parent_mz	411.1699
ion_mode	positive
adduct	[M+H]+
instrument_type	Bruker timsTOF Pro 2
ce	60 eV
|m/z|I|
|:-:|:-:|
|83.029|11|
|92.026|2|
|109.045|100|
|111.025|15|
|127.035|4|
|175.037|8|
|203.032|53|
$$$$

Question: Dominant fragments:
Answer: 203.032 C9H6F3O2+; 175.037 C8H6F3O+; 127.035 C7H5F2+; 109.045 C7H6F+
Question: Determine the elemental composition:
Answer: C21H22F4N2O2
Question: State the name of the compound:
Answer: N-{1-[(2-fluorophenyl)methyl]piperidin-4-yl}-4-(2,2,2-trifluoroethoxy)benzamide
Question: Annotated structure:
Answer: O=C(NC1CCN(Cc2ccccc2F)CC1)c1ccc(OCC(F)(F)F)cc1
